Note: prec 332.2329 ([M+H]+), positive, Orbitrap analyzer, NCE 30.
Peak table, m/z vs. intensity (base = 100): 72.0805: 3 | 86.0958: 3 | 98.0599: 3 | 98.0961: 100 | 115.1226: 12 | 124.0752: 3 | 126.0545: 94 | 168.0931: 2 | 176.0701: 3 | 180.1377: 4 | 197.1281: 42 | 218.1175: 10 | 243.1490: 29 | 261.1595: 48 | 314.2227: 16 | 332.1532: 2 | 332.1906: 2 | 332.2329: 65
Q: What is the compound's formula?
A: C19H29N3O2
Q: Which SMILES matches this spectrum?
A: CC(C)c1ccc(NC(=O)CCC(=O)NCCN2CCCC2)cc1
